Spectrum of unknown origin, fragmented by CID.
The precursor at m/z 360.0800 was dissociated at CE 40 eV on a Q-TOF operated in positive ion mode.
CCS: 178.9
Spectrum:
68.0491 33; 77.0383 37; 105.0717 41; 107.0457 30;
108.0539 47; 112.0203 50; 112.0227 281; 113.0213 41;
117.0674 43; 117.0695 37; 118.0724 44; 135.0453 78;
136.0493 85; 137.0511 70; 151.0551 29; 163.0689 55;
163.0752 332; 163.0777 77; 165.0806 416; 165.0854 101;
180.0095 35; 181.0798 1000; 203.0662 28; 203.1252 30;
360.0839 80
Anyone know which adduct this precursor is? [M+Na]+. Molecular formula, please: C15H19N3O2S2. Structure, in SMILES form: CCOC(=O)c1csc(C2CCCN2Cc2csc(C)n2)n1.
